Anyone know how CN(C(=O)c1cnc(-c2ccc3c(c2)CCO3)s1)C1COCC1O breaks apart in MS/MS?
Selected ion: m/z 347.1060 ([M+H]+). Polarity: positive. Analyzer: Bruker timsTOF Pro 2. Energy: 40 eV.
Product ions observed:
347.1066:100% C17H19N2O4S+,
204.0482:79% C11H10NOS+,
202.0327:60% C11H8NOS+,
230.0276:47% C12H8NO2S+,
261.0700:26% C13H13N2O2S+,
163.0213:13%,
126.0553:7% C6H8NO2+,
146.0601:6%,
189.0257:5% C10H7NOS+,
98.0606:4% C5H8NO+,
169.0980:4%,
232.0433:4% C12H10NO2S+
